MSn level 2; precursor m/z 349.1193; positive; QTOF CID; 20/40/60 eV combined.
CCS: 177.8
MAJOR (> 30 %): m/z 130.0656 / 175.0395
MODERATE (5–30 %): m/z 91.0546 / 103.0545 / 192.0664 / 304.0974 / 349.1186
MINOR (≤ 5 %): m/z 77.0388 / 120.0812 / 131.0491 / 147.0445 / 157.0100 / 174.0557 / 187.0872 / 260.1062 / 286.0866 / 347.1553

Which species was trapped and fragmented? [M+H]+
What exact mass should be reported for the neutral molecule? 348.1110
Formula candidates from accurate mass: C20H16N2O4 (+2.9 ppm), C13H24F3O3PS (-4.5 ppm), C13H21N2O7P (+9.7 ppm); 98 CHNOPSFCl formulas within 10 ppm
Molecular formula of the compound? C20H16N2O4
Assign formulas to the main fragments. 192.0664 C10H10NO3+; 175.0395 C10H7O3+; 130.0656 C9H8N+
Functional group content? carboxylic acid, amide, benzene ring, indole, furan
Any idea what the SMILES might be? O=C(Cc1c[nH]c2ccccc12)NCc1c(C(=O)O)oc2ccccc12
